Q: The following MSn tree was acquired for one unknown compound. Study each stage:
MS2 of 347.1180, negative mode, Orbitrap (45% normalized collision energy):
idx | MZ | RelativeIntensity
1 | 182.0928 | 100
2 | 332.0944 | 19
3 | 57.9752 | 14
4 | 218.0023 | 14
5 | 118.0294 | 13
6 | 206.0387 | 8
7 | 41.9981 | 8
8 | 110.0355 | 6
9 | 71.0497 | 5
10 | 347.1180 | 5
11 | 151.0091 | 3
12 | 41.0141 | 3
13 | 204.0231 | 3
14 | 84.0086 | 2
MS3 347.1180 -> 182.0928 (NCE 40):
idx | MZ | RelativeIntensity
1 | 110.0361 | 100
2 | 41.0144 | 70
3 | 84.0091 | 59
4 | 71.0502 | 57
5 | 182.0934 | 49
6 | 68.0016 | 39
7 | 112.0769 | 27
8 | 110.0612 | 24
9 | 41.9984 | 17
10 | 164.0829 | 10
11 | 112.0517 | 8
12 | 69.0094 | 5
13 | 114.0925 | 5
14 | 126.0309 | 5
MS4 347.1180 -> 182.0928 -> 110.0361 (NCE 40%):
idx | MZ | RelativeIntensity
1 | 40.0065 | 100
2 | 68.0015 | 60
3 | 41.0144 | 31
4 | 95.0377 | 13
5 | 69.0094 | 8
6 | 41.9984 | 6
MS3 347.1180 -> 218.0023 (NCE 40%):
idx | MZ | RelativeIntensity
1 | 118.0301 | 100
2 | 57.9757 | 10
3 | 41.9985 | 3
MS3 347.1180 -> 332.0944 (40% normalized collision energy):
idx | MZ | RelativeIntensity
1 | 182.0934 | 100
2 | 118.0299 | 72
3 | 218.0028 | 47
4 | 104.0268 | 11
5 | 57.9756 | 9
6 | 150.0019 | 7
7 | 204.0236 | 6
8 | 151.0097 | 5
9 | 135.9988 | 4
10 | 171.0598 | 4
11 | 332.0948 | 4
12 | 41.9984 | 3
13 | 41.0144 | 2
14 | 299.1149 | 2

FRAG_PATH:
C16H19N4O3S- -(C7H15NO)-> C9H4N3O2S-
C16H19N4O3S- -(CH3)-> C15H16N4O3S-
Anyone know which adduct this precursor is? [M-H]-
Chemical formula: C16H20N4O3S
Proposed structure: COc1ccc(-c2nnc(NC(=O)N3CC(O)C(C)(C)C3)s2)cc1
